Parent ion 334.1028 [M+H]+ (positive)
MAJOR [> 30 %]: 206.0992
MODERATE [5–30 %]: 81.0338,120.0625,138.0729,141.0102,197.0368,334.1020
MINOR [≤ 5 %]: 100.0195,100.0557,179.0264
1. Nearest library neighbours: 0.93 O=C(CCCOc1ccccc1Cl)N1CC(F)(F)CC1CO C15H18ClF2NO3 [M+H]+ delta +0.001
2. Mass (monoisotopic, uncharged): 333.0943
3. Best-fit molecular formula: C15H18ClF2NO3
4. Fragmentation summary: 206.0992 C9H14F2NO2+, 197.0368 C10H10ClO2+, 141.0102 C7H6ClO+, 138.0729 C5H10F2NO+, 120.0625 C5H8F2N+
5. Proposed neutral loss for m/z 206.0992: C6H5ClO
6. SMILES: O=C(CCCOc1ccc(Cl)cc1)N1CC(F)(F)CC1CO
7. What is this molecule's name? 4-(4-chlorophenoxy)-1-[4,4-difluoro-2-(hydroxymethyl)pyrrolidin-1-yl]butan-1-one
8. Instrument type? Bruker timsTOF Pro 2
9. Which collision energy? 20/40/60 eV combined
10. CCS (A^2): 176.1
